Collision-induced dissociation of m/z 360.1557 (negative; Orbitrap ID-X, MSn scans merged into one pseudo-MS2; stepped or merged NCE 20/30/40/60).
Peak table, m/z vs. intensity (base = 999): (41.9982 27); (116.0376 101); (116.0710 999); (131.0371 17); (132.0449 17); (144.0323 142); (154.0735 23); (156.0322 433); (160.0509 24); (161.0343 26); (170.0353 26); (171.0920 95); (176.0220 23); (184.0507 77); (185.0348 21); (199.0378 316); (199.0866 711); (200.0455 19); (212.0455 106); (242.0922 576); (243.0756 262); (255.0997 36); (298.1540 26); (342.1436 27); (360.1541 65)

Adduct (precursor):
[M-H]-
What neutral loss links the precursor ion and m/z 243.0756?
C5H11NO2
Best-fit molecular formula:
C18H23N3O5
Write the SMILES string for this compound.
n1(C(C(=O)NC(C(=O)O)C(C)C)C(C)C)c(=O)[nH]c2ccccc2c1=O
